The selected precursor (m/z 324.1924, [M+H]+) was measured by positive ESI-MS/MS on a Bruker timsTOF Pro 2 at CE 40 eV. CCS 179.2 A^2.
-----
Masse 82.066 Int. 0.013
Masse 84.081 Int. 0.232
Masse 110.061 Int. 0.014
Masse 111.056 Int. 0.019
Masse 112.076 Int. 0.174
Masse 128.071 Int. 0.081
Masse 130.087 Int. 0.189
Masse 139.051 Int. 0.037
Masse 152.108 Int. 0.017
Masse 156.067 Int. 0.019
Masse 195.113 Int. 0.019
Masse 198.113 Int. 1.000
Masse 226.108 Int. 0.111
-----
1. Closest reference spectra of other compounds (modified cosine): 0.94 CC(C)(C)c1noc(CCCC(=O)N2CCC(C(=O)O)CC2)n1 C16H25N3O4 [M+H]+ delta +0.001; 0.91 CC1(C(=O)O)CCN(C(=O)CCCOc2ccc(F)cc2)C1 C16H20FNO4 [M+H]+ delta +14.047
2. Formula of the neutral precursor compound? C16H25N3O4
3. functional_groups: carboxylic acid, amide, pyrrolidine
4. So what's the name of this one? 1-[4-(3-tert-butyl-1,2,4-oxadiazol-5-yl)butanoyl]-3-methylpyrrolidine-3-carboxylic acid
5. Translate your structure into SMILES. CC1(C(=O)O)CCN(C(=O)CCCc2nc(C(C)(C)C)no2)C1
